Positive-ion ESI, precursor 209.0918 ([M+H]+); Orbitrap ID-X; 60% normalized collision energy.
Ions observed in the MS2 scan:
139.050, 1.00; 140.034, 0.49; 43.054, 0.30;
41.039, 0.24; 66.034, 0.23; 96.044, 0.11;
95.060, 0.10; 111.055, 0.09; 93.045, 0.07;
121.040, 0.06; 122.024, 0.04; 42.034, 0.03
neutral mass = 208.0848
fragments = 139.050 C6H7N2O2+; 96.044 C5H6NO+; 66.034 C4H4N+; 43.054 C3H7+; 41.039 C3H5+
formula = C10H12N2O3
smiles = CC(C)C(=O)Nc1cc(C(=O)O)ccn1
name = 2-isobutyramidoisonicotinic acid
